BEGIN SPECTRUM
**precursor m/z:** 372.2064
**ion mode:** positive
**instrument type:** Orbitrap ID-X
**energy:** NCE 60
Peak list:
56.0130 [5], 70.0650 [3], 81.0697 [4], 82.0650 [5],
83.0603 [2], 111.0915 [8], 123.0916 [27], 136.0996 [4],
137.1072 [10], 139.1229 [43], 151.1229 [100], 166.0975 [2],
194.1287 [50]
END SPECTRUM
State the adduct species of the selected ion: [M+H]+
Formula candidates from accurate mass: C16H29N5O3S (0.0 ppm), C14H31F2N5S2 (+0.6 ppm), C13H30FN5O4S (-3.0 ppm); 26 CHNOPSFCl formulas within 5 ppm
Identify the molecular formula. C16H29N5O3S
Neutral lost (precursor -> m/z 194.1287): C6H14N2O2S
Which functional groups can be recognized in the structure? sulfonamide; urea; piperidine; pyrazole
SMILES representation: CCc1nn(C)c(CC)c1CNC(=O)N1CCC(CS(N)(=O)=O)CC1
